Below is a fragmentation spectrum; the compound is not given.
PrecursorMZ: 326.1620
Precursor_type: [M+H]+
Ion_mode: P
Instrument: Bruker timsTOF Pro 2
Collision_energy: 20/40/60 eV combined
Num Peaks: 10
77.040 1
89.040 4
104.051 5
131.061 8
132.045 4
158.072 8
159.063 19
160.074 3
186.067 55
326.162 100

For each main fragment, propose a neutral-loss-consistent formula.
186.067 C10H8N3O+, 158.072 C9H8N3+, 132.045 C8H6NO+, 131.061 C8H7N2+, 104.051 C7H6N+, 89.040 C7H5+
Candidate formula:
C17H19N5O2
Unsaturation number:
11
Anyone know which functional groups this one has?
amide; lactam; benzene ring; piperidine
Deduced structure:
Cc1cc(-n2cncn2)ccc1C(=O)N1CCCC2C(=O)NCC21
